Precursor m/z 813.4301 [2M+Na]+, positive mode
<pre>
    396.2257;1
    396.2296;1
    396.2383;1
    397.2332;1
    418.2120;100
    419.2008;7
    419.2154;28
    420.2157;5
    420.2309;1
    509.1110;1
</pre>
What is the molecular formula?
C23H29N3O3
MS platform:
Bruker timsTOF Pro 2
Collision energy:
20 eV
Collision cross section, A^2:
282.7
